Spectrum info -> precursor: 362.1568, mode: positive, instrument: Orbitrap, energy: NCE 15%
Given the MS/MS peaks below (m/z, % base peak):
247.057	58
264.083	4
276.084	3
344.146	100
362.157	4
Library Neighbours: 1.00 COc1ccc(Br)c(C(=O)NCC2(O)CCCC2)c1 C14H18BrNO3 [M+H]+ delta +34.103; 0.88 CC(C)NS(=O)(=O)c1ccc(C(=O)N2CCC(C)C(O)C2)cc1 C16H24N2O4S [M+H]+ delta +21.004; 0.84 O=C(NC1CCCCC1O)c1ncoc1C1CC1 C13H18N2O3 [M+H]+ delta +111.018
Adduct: [M+H]+
Formula: C20H21F2NO3
Fragments: 344.146 C20H20F2NO2+, 276.084 C15H12F2NO2+, 264.083 C14H12F2NO2+, 247.057 C14H9F2O2+
Rdbe: 10
Smiles: COc1ccc(-c2ccc(C(=O)NCCC3(O)CCC3)c(F)c2)c(F)c1
